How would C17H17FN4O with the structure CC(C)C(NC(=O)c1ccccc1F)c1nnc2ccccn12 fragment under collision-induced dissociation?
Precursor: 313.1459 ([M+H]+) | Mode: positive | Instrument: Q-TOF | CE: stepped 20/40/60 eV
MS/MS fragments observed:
peak_list <- data.frame(mz_array = c(78.034, 93.045, 95.029, 120.056, 123.024, 174.103, 194.098, 313.146),
  intensity_array = c(35, 143, 219, 667, 980, 182, 40, 999),
  annotation = c("C5H4N+", NA, "C6H4F+", "C6H6N3+", "C7H4FO+", NA, "C11H13FNO+", "C17H18FN4O+"))
CCS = 173.1
